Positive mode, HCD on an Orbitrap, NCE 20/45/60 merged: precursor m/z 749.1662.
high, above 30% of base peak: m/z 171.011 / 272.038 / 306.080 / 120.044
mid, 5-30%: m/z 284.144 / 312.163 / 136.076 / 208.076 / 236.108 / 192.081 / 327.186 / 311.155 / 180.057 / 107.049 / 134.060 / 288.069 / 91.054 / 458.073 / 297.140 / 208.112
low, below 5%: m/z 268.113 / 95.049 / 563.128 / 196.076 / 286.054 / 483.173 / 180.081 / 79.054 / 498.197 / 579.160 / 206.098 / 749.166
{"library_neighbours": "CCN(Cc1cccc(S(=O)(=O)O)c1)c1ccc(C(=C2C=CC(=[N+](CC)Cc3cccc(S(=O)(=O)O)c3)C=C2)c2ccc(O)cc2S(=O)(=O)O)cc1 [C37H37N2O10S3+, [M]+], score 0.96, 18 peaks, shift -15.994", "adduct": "[M+H]+", "neutral_mass": "748.1583", "formula": "C37H36N2O9S3", "fragments": "458.073 C22H20NO6S2+, 288.069 C15H14NO3S+, 286.054 C15H12NO3S+, 272.038 C14H10NO3S+, 208.112 C15H14N+, 171.011 C7H7O3S+, 91.054 C7H7+", "diagnostic_ions": "91.054 = benzyl/tropylium", "rdbe": "21", "smiles": "CCN(Cc1cccc(S(=O)(=O)[O-])c1)c1ccc(C(=C2C=CC(=[N+](CC)Cc3cccc(S(=O)(=O)O)c3)C=C2)c2ccccc2S(=O)(=O)O)cc1", "name": "Brillant blue"}
